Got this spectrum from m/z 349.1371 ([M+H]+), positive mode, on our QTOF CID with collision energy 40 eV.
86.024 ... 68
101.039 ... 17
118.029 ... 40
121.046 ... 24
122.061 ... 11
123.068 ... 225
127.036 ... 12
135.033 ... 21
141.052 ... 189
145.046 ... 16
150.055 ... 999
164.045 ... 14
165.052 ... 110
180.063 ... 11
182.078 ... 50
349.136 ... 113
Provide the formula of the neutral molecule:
C18H18F2N2O3
Enter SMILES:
COc1ccc(CC(=O)N2CC(O)CC2c2cc(F)ccc2F)nc1
